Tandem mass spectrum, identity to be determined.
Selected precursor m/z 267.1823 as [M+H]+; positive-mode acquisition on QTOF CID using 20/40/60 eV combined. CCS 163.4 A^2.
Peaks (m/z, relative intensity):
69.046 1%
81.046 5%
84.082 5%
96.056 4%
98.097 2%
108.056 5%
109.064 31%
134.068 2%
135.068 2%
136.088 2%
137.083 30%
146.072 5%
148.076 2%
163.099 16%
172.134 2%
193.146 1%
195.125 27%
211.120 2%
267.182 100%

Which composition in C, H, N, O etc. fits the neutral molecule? C13H22N4O2. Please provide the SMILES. COCC1CN(Cc2nccc(N)n2)CC(C)(C)O1.
